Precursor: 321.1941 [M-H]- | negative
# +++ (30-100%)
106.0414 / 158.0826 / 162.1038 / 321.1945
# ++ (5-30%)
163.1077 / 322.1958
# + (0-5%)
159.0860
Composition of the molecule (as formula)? C16H26N4O3. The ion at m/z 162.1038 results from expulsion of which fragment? C7H13NO3. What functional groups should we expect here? alcohol; methoxy; nitrile; urea. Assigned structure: COCCC(C)(O)CNC(=O)Nc1cc(C#N)cn1C(C)(C)C. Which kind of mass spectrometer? Bruker timsTOF Pro 2. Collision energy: 20 eV. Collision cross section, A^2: 186.7.
